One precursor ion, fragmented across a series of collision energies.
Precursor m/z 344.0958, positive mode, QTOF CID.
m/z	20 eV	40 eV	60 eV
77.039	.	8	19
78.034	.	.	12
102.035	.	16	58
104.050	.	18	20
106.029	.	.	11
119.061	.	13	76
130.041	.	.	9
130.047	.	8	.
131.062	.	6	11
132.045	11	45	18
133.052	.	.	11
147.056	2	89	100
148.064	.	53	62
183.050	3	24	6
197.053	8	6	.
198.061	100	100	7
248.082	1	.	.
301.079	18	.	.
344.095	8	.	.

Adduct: [M+H]+
Fragments: 77.039 C6H5+
Formula: C16H11F2N5O2
Smiles: N#Cc1ccccc1OCc1nnnn1-c1ccc(OC(F)F)cc1
